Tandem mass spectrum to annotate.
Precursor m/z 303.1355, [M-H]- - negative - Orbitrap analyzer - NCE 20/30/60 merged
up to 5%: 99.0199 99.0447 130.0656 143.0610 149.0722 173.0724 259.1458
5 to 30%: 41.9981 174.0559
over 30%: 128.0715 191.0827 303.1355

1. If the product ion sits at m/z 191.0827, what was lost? C6H8O2
2. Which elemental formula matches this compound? C16H20N2O4
3. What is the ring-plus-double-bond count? 8
4. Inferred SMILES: Cc1cccc(C(=O)NCC(=O)NCC2(C(=O)O)CCC2)c1
